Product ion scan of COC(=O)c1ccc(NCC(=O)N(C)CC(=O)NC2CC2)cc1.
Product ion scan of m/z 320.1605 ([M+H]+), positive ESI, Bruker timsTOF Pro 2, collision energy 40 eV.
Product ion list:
up to 5% | 129.1035 [C6H13N2O+], 100.0390 [C4H6NO2+]
5 to 30% | 72.0442 [C3H6NO+], 132.0440 [C8H6NO+]
over 30% | 164.0710 [C9H10NO2+]
